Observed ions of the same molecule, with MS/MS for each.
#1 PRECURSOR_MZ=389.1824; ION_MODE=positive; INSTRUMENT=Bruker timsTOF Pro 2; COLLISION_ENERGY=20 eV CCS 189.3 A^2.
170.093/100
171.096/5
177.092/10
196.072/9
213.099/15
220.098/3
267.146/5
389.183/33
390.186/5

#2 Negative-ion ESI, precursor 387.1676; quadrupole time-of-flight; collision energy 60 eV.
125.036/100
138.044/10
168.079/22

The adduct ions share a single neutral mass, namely 388.1751 from 389.1824 as [M+H]+; 388.1749 from 387.1676 as [M-H]-.
Deduce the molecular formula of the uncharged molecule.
C19H24N4O5
Annotate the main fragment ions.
from the [M+H]+ precursor, 267.146 C12H19N4O3+; 213.099 C8H13N4O3+; 196.072 C8H10N3O3+; 177.092 C11H13O2+; 170.093 C7H12N3O2+
What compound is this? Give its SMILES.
CN1C(=O)NC2(CCN(C(=O)NCC(C)(C)c3ccc4c(c3)OCO4)C2)C1=O
